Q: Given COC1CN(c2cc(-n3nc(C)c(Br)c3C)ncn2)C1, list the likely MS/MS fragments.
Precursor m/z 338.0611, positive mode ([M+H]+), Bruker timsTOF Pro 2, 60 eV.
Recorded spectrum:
186.988:100 145.066:97 173.086:90 200.094:80[C10H10N5+] 132.056:78[C7H6N3+] 133.064:76 78.034:70[C5H4N+] 144.057:58[C8H6N3+] 146.072:57[C8H8N3+] 280.020:54[C10H11BrN5+] 174.988:53[C5H8BrN2+] 186.078:52[C9H8N5+]
CCS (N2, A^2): 172.6
